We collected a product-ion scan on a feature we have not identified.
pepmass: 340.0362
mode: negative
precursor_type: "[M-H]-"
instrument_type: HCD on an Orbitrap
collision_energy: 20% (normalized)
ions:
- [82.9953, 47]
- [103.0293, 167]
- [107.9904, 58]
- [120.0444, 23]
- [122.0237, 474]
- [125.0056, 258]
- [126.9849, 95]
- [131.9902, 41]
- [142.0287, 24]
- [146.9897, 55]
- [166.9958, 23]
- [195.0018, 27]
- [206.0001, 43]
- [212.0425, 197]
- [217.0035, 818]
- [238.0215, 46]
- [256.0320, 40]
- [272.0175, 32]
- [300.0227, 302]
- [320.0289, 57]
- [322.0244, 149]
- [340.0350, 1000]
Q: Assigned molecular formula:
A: C14H10F3N3O2S
Q: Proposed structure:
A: O=C(NN=C(CC(=O)c1cccs1)C(F)(F)F)c1cccnc1
